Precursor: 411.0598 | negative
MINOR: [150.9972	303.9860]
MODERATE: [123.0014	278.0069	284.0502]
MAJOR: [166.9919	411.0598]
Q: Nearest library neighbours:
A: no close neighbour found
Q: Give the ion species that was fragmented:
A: [M-H]-
Q: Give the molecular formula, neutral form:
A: C19H16N4O3S2
Q: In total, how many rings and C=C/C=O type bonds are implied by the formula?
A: 14
Q: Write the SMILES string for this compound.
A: Cc1ccc(NC(=O)Cc2nc(Cn3nc(-c4cccs4)oc3=O)cs2)cc1
Q: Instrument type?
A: Bruker timsTOF Pro 2
Q: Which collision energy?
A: stepped 20/40/60 eV
Q: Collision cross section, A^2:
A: 196.2
